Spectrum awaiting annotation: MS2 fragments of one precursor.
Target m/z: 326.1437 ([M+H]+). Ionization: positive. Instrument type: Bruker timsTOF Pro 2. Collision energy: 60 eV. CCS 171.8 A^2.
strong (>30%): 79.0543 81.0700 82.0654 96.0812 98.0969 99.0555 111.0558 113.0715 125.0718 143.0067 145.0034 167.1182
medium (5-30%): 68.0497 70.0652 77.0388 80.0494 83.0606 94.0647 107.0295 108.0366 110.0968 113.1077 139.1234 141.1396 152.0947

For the [M+H]+ case the neutral comes to 326.1437 - 1.0073 = 325.1364 Da.
The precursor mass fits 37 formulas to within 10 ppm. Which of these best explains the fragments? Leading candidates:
C11H18F3N5O3 +0.8 ppm, 94%
C12H22F2N3O3P -0.8 ppm, 94%
C16H21ClFN3O +2.2 ppm, 100%
C15H21FN3O2P +2.7 ppm, 100%
The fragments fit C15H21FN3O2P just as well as C16H21ClFN3O, but the true formula is C16H21ClFN3O (+2.2 ppm, RDBE 7).
Annotated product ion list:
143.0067 C7H5ClF+, loss of C9H17N3O
111.0558 C5H7N2O+, loss of C11H15ClFN
98.0969 C6H12N+, loss of C10H10ClFN2O
81.0700 C6H9+, loss of C10H13ClFN3O
79.0543 C6H7+, loss of C10H15ClFN3O
Which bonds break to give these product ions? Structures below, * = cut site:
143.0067 *Cc1ccc(F)c(Cl)c1
Confirmed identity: N-[(3-chloro-4-fluorophenyl)methyl]-9-methyl-3,9-diazabicyclo[4.2.1]nonane-3-carboxamide, C16H21ClFN3O, CN1C2CCC1CN(C(=O)NCc1ccc(F)c(Cl)c1)CC2
